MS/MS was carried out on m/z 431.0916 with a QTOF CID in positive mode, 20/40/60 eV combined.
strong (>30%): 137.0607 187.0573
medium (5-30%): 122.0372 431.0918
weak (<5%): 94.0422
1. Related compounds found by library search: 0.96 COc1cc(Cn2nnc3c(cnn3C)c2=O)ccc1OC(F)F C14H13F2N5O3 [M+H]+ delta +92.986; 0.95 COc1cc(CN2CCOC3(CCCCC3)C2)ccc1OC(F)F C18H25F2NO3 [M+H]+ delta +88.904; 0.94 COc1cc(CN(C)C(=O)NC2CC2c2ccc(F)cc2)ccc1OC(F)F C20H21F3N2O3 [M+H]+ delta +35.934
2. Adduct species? [M+H]+
3. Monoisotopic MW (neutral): 430.0833
4. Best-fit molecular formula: C18H20F2N2O4S2
5. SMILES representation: COc1cc(CSc2ccc(S(=O)(=O)N3CCCC3)cn2)ccc1OC(F)F
6. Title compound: 2-({[4-(difluoromethoxy)-3-methoxyphenyl]methyl}sulfanyl)-5-(pyrrolidine-1-sulfonyl)pyridine
